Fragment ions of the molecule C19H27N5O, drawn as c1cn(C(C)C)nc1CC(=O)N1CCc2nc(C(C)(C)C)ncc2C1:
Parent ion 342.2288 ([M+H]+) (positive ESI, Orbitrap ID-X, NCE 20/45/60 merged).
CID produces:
Product m/z | Int. | annotation
81.0444 | 926 | C4H5N2+
82.0648 | 188 | C5H8N+
99.0550 | 195 | 
123.0914 | 733 | C7H11N2+
128.1430 | 252 | 
134.0961 | 447 | C9H12N+
144.0805 | 124 | C10H10N+
151.0862 | 171 | C8H11N2O+
158.0961 | 256 | C11H12N+
160.0992 | 226 | C10H12N2+
163.1227 | 273 | C10H15N2+
172.0755 | 361 | 
175.1229 | 200 | C11H15N2+
192.1493 | 423 | C11H18N3+
215.0814 | 147 | 
342.2286 | 999 | C19H28N5O+
